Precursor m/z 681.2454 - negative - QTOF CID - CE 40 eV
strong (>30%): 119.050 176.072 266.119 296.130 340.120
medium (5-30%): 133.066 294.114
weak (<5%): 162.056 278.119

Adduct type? [2M-H]-. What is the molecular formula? C19H19NO5. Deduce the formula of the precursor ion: C38H37N2O10-. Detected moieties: carboxylic acid; amide; methoxy; benzene ring. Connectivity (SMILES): COc1ccc(CNC(=O)C2CCOc3ccccc32)cc1C(=O)O.
